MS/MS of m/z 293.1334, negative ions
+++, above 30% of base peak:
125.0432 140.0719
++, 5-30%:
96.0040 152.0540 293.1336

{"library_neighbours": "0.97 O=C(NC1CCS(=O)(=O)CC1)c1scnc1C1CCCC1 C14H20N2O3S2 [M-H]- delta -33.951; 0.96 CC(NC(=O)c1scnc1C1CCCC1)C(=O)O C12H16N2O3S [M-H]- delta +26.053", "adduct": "[M-H]-", "formula": "C15H22N2O2S", "fragments": "152.0540 C8H10NS-; 140.0719 C7H10NO2-; 96.0040 C5H4S-", "smiles": "O=C(NCC(O)C1CCC1)c1scnc1C1CCCC1", "instrument": "Bruker timsTOF Pro 2", "collision_energy": "stepped 20/40/60 eV", "ccs": "175.1"}
